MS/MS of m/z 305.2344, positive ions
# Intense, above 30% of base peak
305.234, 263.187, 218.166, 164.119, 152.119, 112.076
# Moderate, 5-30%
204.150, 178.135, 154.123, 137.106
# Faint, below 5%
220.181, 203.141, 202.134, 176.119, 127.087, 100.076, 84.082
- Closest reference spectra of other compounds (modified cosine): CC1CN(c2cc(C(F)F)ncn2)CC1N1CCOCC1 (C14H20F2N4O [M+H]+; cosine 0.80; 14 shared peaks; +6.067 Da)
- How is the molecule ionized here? [M+H]+
- Formulas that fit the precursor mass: C17H28N4O (+2.7 ppm), C16H33ClN2O (-3.3 ppm), C17H36S2 (+4.2 ppm), C16H32O5 (+7.1 ppm); 8 CHNOPSFCl formulas within 10 ppm
- Formula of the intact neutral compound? C17H28N4O
- Class-specific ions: 100.076 = methylene-morpholinium
- Identify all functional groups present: tertiary amine, morpholine, pyrrolidine, pyrimidine
- Translate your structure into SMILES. CCc1cc(N2CC(C)C(N3CCOCC3)C2)nc(CC)n1
- Name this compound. 4-[1-(2,6-diethylpyrimidin-4-yl)-4-methylpyrrolidin-3-yl]morpholine
- Instrument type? Bruker timsTOF Pro 2
- Collision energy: 40 eV
- CCS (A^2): 181.8
